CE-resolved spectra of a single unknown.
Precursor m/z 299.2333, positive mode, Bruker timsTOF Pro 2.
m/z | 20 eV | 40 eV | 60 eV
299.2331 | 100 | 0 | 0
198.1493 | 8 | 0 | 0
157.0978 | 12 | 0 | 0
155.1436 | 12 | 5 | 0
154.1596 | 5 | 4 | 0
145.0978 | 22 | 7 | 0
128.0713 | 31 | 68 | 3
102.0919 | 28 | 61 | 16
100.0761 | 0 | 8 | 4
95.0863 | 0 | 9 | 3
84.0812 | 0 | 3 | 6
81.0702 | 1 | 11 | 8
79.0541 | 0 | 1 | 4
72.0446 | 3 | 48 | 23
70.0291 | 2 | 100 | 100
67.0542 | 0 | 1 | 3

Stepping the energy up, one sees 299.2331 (C16H31N2O3+) lose its lead to 70.0291 (C3H4NO+).
adduct: [M+H]+
fragments: 157.0978 C7H13N2O2+, 155.1436 C10H19O+, 145.0978 C6H13N2O2+, 128.0713 C6H10NO2+, 102.0919 C5H12NO+, 81.0702 C6H9+, 72.0446 C3H6NO+, 70.0291 C3H4NO+
formula: C16H30N2O3
name: N-[(2-tert-butyloxan-3-yl)methyl]-3-methylmorpholine-4-carboxamide
smiles: CC1COCCN1C(=O)NCC1CCCOC1C(C)(C)C
